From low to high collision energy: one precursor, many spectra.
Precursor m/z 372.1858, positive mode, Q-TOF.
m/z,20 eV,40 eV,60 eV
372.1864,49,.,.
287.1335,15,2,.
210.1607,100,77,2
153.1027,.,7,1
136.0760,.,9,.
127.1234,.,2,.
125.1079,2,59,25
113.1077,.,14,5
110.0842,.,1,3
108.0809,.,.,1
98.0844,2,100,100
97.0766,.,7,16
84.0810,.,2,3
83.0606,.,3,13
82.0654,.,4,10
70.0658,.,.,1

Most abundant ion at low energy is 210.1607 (C11H20N3O+); at high energy it is 98.0844 (C5H10N2+).
Adduct	[M+H]+
Fragments	287.1335 C15H19N4S+; 210.1607 C11H20N3O+; 125.1079 C7H13N2+; 113.1077 C6H13N2+; 98.0844 C5H10N2+; 97.0766 C5H9N2+; 83.0606 C4H7N2+; 82.0654 C5H8N+
Formula	C19H25N5OS
Smiles	CC(C(=O)NC1CC1)N1CCN(Cc2nnc(-c3ccccc3)s2)CC1
Name	N-cyclopropyl-2-{4-[(5-phenyl-1,3,4-thiadiazol-2-yl)methyl]piperazin-1-yl}propanamide
